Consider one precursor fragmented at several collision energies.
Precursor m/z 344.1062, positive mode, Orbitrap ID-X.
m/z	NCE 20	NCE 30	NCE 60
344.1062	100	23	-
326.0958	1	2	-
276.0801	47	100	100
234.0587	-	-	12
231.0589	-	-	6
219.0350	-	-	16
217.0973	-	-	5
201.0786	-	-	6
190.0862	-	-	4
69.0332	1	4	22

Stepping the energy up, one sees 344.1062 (C17H18N3O3S+) lose its lead to 276.0801 (C13H14N3O2S+).
{"adduct": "[M+H]+", "fragments": "276.0801 C13H14N3O2S+, 69.0332 C4H5O+", "formula": "C17H17N3O3S", "smiles": "Cc1sc(NC(=O)C2CC2)nc1-c1ccc2c(c1)N(C)C(=O)CO2"}
